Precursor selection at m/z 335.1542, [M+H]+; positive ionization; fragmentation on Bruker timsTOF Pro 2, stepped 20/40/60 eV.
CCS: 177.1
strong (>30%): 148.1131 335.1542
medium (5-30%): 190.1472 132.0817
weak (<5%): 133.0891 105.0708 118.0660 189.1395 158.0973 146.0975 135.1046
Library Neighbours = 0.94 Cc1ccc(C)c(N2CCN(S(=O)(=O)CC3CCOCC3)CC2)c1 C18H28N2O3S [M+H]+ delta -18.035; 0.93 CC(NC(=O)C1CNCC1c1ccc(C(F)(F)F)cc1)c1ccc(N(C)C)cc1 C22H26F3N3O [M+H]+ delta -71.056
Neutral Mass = 334.1463
Formula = C16H22N4O2S
Fragments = 190.1472 C12H18N2+; 148.1131 C10H14N+; 132.0817 C9H10N+
Smiles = c1cnn(C)c1S(=O)(=O)N1CCN(c2cc(C)ccc2C)CC1
